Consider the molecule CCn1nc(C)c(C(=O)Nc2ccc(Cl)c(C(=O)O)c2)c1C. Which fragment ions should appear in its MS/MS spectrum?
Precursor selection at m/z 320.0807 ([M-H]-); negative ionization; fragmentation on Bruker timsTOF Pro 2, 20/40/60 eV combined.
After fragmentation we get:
moz: [90.0344,161.0607,190.0989,190.1108,212.0826,240.1149,276.0909,320.0805]
RelativeIntensity: [5,4,14,2,3,80,100,25]
ann: ["C6H4N-",null,null,null,"C12H10N3O-","C14H14N3O-","C14H15ClN3O-","C15H15ClN3O3-"]
CCS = 174.3
